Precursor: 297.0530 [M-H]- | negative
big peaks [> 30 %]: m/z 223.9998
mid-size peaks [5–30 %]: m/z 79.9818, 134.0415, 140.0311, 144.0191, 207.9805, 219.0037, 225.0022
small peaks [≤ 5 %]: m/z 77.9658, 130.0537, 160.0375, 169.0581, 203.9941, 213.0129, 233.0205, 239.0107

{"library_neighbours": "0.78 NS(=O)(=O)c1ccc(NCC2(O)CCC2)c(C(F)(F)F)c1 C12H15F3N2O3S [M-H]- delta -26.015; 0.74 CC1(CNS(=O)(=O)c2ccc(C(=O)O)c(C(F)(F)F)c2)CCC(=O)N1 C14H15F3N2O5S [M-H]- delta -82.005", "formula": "C10H13F3N2O3S", "fragments": "239.0107 C7H6F3N2O2S-, 223.9998 C7H5F3NO2S-, 160.0375 C7H5F3N-, 144.0191 C7H3F3-, 140.0311 C7H4F2N-, 79.9818 H2NO2S-, 77.9658 NO2S-", "rdbe": "4", "groups": "alcohol, aniline nitrogen, sulfonamide, benzene ring, trifluoromethyl", "smiles": "CC(O)CNc1ccc(S(N)(=O)=O)cc1C(F)(F)F", "instrument": "Bruker timsTOF Pro 2", "collision_energy": "40 eV", "ccs": "158.5"}
